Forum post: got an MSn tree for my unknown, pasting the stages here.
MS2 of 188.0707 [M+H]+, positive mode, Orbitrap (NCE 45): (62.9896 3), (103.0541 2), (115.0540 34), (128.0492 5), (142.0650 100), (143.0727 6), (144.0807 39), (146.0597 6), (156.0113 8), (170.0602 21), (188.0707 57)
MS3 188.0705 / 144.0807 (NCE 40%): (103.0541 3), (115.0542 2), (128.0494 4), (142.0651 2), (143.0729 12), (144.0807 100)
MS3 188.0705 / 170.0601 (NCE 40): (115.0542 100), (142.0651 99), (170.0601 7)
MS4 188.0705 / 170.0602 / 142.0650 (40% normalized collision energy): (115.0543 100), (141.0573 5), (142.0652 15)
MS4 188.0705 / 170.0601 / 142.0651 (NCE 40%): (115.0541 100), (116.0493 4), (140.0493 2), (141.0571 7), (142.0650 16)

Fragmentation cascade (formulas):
C11H10NO2+, minus CO2 gives C10H10N+
C11H10NO2+, minus H2O gives C11H8NO+, minus CO gives C10H8N+
C11H10NO2+, minus H2O gives C11H8NO+, minus CO gives C10H8N+
1. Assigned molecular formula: C11H9NO2
2. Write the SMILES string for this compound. Cc1nc2ccccc2cc1C(=O)O
